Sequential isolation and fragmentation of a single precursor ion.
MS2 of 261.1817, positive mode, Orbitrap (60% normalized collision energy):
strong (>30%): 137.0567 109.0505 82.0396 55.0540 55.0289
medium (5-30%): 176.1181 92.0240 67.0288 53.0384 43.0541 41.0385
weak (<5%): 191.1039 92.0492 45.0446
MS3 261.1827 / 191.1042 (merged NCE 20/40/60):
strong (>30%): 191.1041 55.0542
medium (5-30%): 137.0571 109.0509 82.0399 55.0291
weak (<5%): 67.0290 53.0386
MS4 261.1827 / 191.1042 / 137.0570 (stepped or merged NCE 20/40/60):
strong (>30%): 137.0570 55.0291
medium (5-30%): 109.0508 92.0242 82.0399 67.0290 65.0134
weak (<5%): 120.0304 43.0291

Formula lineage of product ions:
C13H21N6+, minus C5H10 gives C8H11N6+, minus C4H6 gives C4H5N6+
Question: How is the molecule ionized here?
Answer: [M+H]+
Question: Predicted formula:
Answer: C13H20N6
Question: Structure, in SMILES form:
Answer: CCC(CC)Nc1ncnc2c1nnn2CC1CC1
